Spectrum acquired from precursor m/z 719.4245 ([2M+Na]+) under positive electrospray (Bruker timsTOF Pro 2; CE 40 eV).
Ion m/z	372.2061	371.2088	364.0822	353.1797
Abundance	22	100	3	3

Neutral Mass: 348.2161
Formula: C18H28N4O3
